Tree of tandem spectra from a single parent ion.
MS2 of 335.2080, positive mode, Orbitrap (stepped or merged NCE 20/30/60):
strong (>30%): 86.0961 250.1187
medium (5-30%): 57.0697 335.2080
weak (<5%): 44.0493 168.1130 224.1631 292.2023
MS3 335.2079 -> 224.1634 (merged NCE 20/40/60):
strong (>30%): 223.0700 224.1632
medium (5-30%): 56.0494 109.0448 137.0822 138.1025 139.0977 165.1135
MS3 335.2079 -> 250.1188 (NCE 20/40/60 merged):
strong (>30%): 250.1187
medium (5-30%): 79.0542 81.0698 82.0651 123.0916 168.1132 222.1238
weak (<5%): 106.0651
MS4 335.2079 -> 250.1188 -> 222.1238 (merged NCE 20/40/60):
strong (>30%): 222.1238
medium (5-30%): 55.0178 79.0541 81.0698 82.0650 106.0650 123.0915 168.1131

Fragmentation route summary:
C17H27N4O3+ -(C4H5N3O)-> C13H22NO2+
C17H27N4O3+ -(C5H11N)-> C12H16N3O3+ -(CO)-> C11H16N3O2+
How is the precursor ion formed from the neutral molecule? [M+H]+
From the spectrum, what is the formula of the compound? C17H26N4O3
Write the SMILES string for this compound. CC(C)CN1CC(C(=O)N2CCC(Cc3ncon3)CC2)CC1=O
